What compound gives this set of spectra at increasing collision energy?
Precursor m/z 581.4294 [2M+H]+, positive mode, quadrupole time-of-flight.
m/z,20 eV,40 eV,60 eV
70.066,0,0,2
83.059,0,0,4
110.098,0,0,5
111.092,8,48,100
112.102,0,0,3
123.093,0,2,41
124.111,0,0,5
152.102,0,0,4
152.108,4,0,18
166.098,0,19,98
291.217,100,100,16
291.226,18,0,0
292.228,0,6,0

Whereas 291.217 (C16H27N4O+) is the most intense fragment under gentle conditions, 111.092 (C6H11N2+) prevails under harsh ones.
Fragments	291.217 C16H27N4O+; 166.098 C8H12N3O+; 152.108 C9H14NO+; 123.093 C7H11N2+; 111.092 C6H11N2+
Formula	C16H26N4O
Smiles	CCc1nn(C)cc1CNC(=O)N1CCCC(C2CC2)C1
Name	3-cyclopropyl-N-[(3-ethyl-1-methyl-1H-pyrazol-4-yl)methyl]piperidine-1-carboxamide
